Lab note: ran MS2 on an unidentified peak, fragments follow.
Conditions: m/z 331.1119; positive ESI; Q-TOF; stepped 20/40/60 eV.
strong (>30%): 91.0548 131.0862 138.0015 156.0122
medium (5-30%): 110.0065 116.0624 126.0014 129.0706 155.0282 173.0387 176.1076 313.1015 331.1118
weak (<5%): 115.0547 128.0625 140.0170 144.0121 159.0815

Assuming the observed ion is [M+H]+, M is 331.1119 - 1.0073 = 330.1046 Da.
Mass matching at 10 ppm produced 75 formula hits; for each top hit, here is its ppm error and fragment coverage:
C14H19FN2O4S -1.0 ppm, 96%
C8H20FN6O3PS +2.1 ppm, 79%
C17H18N2O3S +2.5 ppm, 100%
C12H19ClN6OS +5.0 ppm, 92%
Fragment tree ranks C17H18N2O3S first (+2.5 ppm, RDBE 10).
Product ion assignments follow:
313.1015 C17H17N2O2S+, loss of water (H2O)
176.1076 C11H14NO+, loss of C6H5NO2S
156.0122 C6H6NO2S+, loss of C11H13NO
138.0015 C6H4NOS+, loss of C11H15NO2
131.0862 C10H11+, loss of C7H8N2O3S
126.0014 C5H4NOS+, loss of C12H15NO2
91.0548 C7H7+, loss of C10H12N2O3S; benzyl/tropylium
Candidate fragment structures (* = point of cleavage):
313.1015 *C(=O)c1csc(CCNC(=O)C2CCc3ccccc3C2)n1
176.1076 *NC(=O)C1CCc2ccccc2C1
156.0122 *CCc1nc(C(=O)O)cs1
138.0015 *CCc1nc(C(*)=O)cs1
Matched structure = 2-{2-[(1,2,3,4-tetrahydronaphthalen-2-yl)formamido]ethyl}-1,3-thiazole-4-carboxylic acid, C17H18N2O3S, O=C(O)c1csc(CCNC(=O)C2CCc3ccccc3C2)n1
